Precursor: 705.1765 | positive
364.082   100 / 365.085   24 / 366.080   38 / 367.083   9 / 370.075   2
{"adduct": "[2M+Na]+", "formula": "C18H16ClN3O2", "precursor_ion": "C36H32Cl2N6NaO4+", "instrument": "Bruker timsTOF Pro 2", "collision_energy": "stepped 20/40/60 eV", "ccs": "252.7"}
